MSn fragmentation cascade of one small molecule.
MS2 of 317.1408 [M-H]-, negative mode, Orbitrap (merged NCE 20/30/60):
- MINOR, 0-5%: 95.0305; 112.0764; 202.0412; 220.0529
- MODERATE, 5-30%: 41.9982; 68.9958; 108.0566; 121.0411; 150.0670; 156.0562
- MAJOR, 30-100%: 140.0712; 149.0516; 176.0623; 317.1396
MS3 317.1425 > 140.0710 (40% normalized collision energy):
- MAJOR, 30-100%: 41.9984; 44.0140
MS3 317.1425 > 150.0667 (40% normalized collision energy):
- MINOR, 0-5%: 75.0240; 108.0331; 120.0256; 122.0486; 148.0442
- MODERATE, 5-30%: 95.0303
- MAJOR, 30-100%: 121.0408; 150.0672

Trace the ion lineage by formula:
C16H18FN4O2- -(C9H8FN3)-> C7H10NO2-
C16H18FN4O2- -(C9H10FNO)-> C7H8N3O-
formula	C16H19FN4O2
smiles	O=C(Nc1cnn(-c2ccccc2F)c1)NC1CCC(O)CC1
